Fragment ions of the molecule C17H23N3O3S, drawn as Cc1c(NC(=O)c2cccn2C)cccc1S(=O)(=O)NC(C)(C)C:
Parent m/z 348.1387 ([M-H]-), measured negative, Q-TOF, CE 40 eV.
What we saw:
tall, 30-100% at m/z 212.0956 [C13H12N2O-].
medium, 5-30% at m/z 131.0378 [C8H5NO-] / 194.0852 / 224.0756 [C11H14NO2S-] / 267.0816 [C12H15N2O3S-] / 330.1297 [C17H20N3O2S-] / 348.1409 [C17H22N3O3S-].
Ion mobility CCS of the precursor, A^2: 184.1
